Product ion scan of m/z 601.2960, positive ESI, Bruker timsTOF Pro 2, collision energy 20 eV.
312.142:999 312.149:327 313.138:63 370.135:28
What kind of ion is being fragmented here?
[2M+Na]+
What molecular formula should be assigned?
C14H19N5O2
